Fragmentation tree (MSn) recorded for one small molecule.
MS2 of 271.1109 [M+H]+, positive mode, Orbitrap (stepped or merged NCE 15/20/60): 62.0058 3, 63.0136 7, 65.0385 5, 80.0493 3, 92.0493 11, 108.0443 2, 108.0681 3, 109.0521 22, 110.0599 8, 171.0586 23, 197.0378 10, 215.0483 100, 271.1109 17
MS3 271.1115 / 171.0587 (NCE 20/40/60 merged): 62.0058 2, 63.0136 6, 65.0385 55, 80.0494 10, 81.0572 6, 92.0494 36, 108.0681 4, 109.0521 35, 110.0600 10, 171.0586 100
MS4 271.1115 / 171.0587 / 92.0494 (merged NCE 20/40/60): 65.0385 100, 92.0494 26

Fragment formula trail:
C12H19N2O3S+, minus C5H8O2 gives C7H11N2OS+, minus CH5NOS gives C6H6N+
Which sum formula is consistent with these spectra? C12H18N2O3S
Structure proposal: CC(C)(C)OC(=O)Nc1cccc(S(C)(=N)=O)c1
